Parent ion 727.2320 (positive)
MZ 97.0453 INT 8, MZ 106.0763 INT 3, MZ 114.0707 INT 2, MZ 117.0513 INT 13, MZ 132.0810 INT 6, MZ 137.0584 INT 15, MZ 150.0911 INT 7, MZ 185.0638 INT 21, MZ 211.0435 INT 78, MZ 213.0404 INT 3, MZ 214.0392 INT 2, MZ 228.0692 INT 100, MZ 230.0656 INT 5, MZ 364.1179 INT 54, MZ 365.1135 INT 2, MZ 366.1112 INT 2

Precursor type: [2M+H]+. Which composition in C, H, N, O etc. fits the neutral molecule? C16H20F3NO3S. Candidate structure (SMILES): Cc1cc(S(C)(=O)=O)cc(C(=O)NC(C)(C2CC2)C(F)(F)F)c1C. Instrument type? Bruker timsTOF Pro 2. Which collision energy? 60 eV. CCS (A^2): 247.1.
